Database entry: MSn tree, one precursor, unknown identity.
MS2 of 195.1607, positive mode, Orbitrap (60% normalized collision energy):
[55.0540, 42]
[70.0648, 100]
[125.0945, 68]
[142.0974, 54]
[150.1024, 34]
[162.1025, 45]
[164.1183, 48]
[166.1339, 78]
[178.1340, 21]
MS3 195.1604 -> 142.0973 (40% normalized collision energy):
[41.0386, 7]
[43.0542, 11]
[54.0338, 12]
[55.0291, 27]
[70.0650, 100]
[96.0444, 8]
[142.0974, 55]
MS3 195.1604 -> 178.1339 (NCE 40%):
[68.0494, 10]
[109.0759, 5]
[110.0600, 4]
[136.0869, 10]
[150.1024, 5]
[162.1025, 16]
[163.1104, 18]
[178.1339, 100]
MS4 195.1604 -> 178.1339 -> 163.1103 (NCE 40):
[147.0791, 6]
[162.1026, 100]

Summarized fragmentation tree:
C10H19N4+ -(H3N)-> C10H16N3+ -(CH3)-> C9H13N3+
{"adduct": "[M+H]+", "formula": "C10H18N4", "smiles": "CC(C)c1nnc2n1CC(CN)CC2"}
